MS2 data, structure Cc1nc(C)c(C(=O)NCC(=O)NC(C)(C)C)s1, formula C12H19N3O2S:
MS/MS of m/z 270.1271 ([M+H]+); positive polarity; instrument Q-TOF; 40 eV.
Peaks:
>30% | 140.017 [C6H6NOS+]; 169.044 [C7H9N2OS+]
5-30% | 70.995; 112.022 [C5H6NS+]
<5% | 114.038 [C5H8NS+]; 171.039
CCS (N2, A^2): 172.4
